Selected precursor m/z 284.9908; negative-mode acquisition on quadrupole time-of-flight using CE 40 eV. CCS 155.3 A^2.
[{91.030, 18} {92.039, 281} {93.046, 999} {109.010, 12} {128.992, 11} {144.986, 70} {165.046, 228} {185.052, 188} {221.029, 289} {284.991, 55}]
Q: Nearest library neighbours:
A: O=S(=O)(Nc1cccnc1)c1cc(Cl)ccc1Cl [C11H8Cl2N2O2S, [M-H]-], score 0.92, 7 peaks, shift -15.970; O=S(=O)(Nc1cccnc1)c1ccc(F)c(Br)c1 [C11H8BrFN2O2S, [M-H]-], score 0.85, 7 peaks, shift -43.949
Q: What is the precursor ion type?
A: [M-H]-
Q: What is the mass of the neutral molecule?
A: 285.9979
Q: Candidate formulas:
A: C11H8ClFN2O2S (+0.6 ppm), C15H5F2O2P (-5.1 ppm), C9H13ClFO3PS (-5.2 ppm); 61 CHNOPSFCl formulas within 10 ppm
Q: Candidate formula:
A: C11H8ClFN2O2S
Q: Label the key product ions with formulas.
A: 93.046 C5H5N2-
Q: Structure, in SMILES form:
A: O=S(=O)(Nc1ccncc1)c1cc(F)cc(Cl)c1
